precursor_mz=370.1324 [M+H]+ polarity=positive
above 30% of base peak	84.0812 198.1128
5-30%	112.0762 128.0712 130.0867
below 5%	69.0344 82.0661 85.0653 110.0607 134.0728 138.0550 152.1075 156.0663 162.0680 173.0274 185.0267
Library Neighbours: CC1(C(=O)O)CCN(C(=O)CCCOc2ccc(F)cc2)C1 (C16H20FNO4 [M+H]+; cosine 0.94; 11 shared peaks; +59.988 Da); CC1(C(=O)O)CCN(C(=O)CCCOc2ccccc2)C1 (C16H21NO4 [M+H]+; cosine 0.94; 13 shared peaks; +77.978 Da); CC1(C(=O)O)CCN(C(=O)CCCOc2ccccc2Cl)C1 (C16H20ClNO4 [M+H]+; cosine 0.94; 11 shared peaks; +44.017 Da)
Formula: C17H23NO6S
Fragments: 198.1128 C10H16NO3+; 152.1075 C9H14NO+; 130.0867 C6H12NO2+; 128.0712 C6H10NO2+; 112.0762 C6H10NO+; 84.0812 C5H10N+
Name: 1-[4-(4-methanesulfonylphenoxy)butanoyl]-3-methylpyrrolidine-3-carboxylic acid
Smiles: CC1(C(=O)O)CCN(C(=O)CCCOc2ccc(S(C)(=O)=O)cc2)C1
Instrument: Bruker timsTOF Pro 2
Collision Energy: 40 eV
Ccs: 179.4
